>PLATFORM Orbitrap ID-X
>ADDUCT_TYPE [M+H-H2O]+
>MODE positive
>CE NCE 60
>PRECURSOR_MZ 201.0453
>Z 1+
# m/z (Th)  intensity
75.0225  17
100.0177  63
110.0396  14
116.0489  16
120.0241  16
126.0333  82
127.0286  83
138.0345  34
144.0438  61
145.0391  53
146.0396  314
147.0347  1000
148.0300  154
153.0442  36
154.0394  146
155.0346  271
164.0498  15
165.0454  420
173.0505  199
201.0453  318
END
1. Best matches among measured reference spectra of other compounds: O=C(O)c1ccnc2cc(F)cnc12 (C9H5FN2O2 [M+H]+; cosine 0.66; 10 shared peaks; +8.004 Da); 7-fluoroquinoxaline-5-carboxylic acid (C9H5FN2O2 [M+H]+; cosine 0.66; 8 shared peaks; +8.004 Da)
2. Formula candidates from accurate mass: C8H11ClF4 (+0.2 ppm), C6H8ClFN6 (+1.3 ppm), C11H7FN2O2 (-2.6 ppm), C14H6N2O (+2.6 ppm), C12H11O2P (-4.9 ppm)
3. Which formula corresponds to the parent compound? C11H7FN2O2
4. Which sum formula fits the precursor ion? C11H6FN2O+
5. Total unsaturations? 9
6. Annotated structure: O=C(O)c1c(F)cccc1-c1ncccn1
